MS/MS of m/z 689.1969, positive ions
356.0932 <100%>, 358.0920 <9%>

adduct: [2M+Na]+
formula: C17H19NO4S
fragments: 356.0932 C17H19NNaO4S+
rdbe: 9
instrument: Bruker timsTOF Pro 2
collision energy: 20/40/60 eV combined
ccs: 275.4
